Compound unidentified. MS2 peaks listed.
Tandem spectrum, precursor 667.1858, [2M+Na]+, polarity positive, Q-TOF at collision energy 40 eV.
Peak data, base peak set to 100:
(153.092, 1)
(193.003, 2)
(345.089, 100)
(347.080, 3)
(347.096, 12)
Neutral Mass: 322.0987
Precursor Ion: C30H36N4NaO8S2+
Formula: C15H18N2O4S
Rdbe: 8
Groups: amide, methoxy, furan, thiophene
Smiles: CCc1ccc(C(COC)NC(=O)c2cc(C(N)=O)cs2)o1
